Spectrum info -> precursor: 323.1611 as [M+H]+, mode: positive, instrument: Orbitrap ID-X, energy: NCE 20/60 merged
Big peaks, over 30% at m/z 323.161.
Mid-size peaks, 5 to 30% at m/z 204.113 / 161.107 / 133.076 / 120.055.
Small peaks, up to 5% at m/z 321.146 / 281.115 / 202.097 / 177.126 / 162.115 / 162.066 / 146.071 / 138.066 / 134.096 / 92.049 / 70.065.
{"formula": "C17H18N6O", "smiles": "O=C(NCc1ccnc(N2CCCC2)c1)c1ccc2nccn2n1"}
